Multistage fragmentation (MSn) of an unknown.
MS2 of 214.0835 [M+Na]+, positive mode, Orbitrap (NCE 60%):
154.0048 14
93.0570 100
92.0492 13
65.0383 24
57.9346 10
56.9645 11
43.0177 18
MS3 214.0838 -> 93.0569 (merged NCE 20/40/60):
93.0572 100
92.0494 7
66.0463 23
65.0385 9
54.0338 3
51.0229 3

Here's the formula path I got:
C11H13NNaO2+ -(C5H6NaO2)-> C6H7N+
Molecular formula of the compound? C11H13NO2. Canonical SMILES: O=C(O)c1ccccc1N1CCCC1.
